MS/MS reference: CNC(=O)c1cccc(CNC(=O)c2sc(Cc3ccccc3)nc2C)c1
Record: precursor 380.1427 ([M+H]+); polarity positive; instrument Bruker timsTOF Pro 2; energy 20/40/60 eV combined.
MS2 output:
up to 5% at m/z 120.081 [C8H10N+] 230.051 [C12H10N2OS+].
5 to 30% at m/z 119.050 [C8H7O+] 148.076 [C9H10NO+] 91.055 [C7H7+] 188.053 [C11H10NS+] 112.022 [C5H6NS+] 190.069 [C11H12NS+].
over 30% at m/z 349.102 [C20H17N2O2S+] 380.143 [C21H22N3O2S+] 216.049 [C12H10NOS+].
